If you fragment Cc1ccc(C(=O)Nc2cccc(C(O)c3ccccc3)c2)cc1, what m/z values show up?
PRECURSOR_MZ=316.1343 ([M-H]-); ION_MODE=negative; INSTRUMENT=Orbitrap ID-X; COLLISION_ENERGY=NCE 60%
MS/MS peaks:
316.1330/10[C21H18NO2-] 238.0861/13[C15H12NO2-] 224.0698/4[C14H10NO2-] 210.0912/9[C14H12NO-]
208.0758/4[C14H10NO-] 206.0604/4[C14H8NO-] 196.0762/3[C13H10NO-] 194.0603/3[C13H8NO-]
179.0735/3[C13H9N-] 146.0239/7[C8H4NO2-] 134.0603/10[C8H8NO-] 118.0291/22[C7H4NO-]
116.0500/5[C8H6N-] 92.0499/100[C6H6N-] 91.0546/11[C7H7-] 41.9980/90[CNO-]
